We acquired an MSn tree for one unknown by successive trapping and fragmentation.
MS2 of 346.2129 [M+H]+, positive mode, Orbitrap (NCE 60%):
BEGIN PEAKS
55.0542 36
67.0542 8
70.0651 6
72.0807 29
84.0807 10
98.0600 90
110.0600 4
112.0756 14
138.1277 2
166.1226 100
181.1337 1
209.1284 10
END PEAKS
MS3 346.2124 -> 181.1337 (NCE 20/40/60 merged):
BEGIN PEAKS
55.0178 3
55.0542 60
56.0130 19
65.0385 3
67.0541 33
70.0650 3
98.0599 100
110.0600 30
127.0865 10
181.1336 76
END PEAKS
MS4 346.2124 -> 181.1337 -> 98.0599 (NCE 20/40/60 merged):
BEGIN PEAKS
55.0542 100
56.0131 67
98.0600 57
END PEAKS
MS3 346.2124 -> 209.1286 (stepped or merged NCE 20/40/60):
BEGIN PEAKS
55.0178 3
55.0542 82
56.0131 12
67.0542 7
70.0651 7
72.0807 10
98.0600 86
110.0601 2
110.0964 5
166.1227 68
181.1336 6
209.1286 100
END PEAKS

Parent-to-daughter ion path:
C19H28N3O3+ -(C9H11NO2)-> C10H17N2O+ -(C5H9N)-> C5H8NO+
C19H28N3O3+ -(C8H11NO)-> C11H17N2O2+
Question: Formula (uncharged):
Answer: C19H27N3O3
Question: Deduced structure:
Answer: O=C(NCCc1cccc(O)c1)N1CCC(C(=O)N2CCCC2)CC1
